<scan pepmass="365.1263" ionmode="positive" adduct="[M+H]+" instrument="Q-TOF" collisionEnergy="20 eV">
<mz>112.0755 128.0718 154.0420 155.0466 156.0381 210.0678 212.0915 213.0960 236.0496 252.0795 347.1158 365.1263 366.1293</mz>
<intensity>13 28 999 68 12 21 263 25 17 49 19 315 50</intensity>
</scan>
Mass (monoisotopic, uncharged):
364.1190
What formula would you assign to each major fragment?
252.0795 C13H15ClNO2+; 212.0915 C10H14NO4+; 154.0420 C8H9ClN+
Determine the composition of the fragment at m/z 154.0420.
C8H9ClN+
Neutral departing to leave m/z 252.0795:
C5H7NO2
Formula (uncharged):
C18H21ClN2O4
Which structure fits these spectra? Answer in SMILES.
C1C(C(=O)O)CCCN1C(=O)C1CC(=O)N(C)C1c1cccc(Cl)c1
